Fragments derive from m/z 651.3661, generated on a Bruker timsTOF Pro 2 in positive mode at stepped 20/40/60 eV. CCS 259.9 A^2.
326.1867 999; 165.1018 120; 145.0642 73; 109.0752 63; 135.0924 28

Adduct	[2M+H]+
Neutral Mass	325.1790
Formula	C19H23N3O2
Precursor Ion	C38H47N6O4+
Fragments	326.1867 C19H24N3O2+; 165.1018 C9H13N2O+; 145.0642 C10H9O+; 109.0752 C6H9N2+
Rdbe	10
Smiles	Cn1cncc1C1CC(NC(=O)c2ccc3c(c2)CCC3)CCO1
